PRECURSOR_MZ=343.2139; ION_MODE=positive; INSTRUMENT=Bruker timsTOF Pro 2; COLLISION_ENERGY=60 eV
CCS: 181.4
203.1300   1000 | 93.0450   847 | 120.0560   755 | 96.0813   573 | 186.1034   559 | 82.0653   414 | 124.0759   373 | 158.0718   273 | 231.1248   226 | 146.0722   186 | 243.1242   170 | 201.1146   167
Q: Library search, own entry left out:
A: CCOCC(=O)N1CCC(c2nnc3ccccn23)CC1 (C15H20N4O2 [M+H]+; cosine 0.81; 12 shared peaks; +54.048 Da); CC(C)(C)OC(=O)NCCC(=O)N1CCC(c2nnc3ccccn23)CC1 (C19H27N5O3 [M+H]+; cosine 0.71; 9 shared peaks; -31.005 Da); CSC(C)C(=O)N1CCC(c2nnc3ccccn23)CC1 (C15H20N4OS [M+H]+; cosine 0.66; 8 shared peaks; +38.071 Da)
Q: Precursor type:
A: [M+H]+
Q: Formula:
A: C19H26N4O2
Q: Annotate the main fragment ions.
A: 203.1300 C11H15N4+; 186.1034 C11H12N3+; 120.0560 C6H6N3+; 96.0813 C6H10N+; 82.0653 C5H8N+
Q: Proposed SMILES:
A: O=C(COC1CCCCC1)N1CCC(c2nnc3ccccn23)CC1
Q: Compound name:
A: 2-(cyclohexyloxy)-1-(4-{[1,2,4]triazolo[4,3-a]pyridin-3-yl}piperidin-1-yl)ethan-1-one
